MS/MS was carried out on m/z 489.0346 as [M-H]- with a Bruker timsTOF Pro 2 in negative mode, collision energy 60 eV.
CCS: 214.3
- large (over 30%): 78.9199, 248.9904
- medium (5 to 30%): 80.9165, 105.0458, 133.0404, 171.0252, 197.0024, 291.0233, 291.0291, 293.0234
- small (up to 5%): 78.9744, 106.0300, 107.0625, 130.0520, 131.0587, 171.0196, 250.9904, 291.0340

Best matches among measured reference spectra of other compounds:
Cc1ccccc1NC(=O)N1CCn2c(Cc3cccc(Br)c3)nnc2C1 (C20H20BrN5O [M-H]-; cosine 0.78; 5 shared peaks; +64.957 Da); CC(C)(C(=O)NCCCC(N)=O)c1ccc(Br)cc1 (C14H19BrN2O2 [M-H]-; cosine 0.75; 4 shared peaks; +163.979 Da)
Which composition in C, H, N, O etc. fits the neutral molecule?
C19H19BrN6O3S
Main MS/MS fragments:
197.0024 C7H5N2O3S-, 133.0404 C7H5N2O-, 105.0458 C6H5N2-, 78.9199 Br-
rdbe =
13
Resolved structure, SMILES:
NS(=O)(=O)c1ccc(NC(=O)N2CCn3c(Cc4cccc(Br)c4)nnc3C2)cc1
